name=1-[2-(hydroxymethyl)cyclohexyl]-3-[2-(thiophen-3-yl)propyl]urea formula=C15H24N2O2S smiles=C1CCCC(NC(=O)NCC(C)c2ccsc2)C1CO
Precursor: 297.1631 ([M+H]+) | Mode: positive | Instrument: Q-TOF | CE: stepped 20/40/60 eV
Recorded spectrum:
"Product m/z","Height","assignment"
"93.0701","47","C7H9+"
"95.0861","558","C7H11+"
"97.0110","383","C5H5S+"
"125.0425","396","C7H9S+"
"130.1229","999","C7H16NO+"
"142.0690","352","C7H12NS+"
"279.1529","22","C15H23N2OS+"
"297.1638","201","C15H25N2O2S+"
